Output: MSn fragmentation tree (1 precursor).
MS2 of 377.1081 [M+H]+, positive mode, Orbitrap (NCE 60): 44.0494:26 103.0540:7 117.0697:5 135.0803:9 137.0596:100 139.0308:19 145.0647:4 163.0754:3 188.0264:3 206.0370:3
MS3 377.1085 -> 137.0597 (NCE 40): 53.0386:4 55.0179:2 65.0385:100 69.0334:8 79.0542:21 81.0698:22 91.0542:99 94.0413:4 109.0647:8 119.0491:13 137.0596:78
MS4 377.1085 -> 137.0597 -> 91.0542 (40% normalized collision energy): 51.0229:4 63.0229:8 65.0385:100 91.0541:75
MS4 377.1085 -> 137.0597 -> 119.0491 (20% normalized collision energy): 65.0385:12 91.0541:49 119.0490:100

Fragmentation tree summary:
C19H22ClN2O2S+ -(C11H13ClN2S)-> C8H9O2+ -(CH2O2)-> C7H7+
C19H22ClN2O2S+ -(C11H13ClN2S)-> C8H9O2+ -(H2O)-> C8H7O+
1. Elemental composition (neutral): C19H21ClN2O2S
2. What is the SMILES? Oc1cc2c(cc1O)CN(C(=S)NCCc1ccc(Cl)cc1)CCC2
3. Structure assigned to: TO0A0464
